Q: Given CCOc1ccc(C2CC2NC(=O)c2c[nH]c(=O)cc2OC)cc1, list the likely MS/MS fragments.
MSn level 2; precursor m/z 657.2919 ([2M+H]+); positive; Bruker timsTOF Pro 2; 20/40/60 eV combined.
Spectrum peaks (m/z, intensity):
133.064  0.14; 135.079  0.02; 152.034  0.72; 161.095  0.24; 178.124  0.22; 181.064  0.03; 329.149  1.00
